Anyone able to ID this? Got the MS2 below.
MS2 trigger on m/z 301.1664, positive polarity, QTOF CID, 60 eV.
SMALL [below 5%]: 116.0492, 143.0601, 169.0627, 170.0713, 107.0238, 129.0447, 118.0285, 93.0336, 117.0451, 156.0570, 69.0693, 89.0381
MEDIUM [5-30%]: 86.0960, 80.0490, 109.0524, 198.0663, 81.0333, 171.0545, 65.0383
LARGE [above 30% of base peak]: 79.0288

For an [M+H]+ ion, the uncharged species has mass 301.1664 - 1.0073 = 300.1591 Da.
Searched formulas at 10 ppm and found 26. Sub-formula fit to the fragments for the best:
C16H20N4O2 +1.7 ppm, 100%
C13H21FN4O3 -2.1 ppm, 82%
C11H21ClN8 +4.5 ppm, 82%
C9H17FN10O +6.8 ppm, 97%
Most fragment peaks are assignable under C16H20N4O2, so it is kept (+1.7 ppm, RDBE 9).
Formulas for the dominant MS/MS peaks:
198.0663 C11H8N3O+, loss of C5H13NO
86.0960 C5H12N+, loss of C11H9N3O2
81.0333 C5H5O+, loss of C11H16N4O
80.0490 C5H6N+, loss of C11H15N3O2
79.0288 C4H3N2+, loss of C12H18N2O2
The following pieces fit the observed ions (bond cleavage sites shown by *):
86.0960 *N1CCCCC1
81.0333 *C(*)c1ccco1
79.0288 *c1cnccn1
Spectrum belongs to N-[2-(furan-2-yl)-2-(piperidin-1-yl)ethyl]pyrazine-2-carboxamide (C16H20N4O2); structure given as O=C(NCC(c1ccco1)N1CCCCC1)c1cnccn1.
